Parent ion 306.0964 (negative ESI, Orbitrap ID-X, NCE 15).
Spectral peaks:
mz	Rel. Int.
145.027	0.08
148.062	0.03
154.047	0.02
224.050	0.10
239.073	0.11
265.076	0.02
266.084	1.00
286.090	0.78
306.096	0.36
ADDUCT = [M-H]-
FORMULA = C14H12F3N5
SMILES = Cn1ncc2c(NCCc3ccc(F)c(F)c3F)ncnc21
NAME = 1-methyl-N-[2-(2,3,4-trifluorophenyl)ethyl]-1H-pyrazolo[3,4-d]pyrimidin-4-amine
